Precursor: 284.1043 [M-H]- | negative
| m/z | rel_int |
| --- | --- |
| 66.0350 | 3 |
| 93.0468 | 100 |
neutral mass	285.1113
formula	C15H15N3O3
fragments	93.0468 C5H5N2-
smiles	O=C(NCc1ccc2c(c1)OCCO2)Nc1cccnc1
instrument	Bruker timsTOF Pro 2
collision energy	60 eV
ccs	174.3
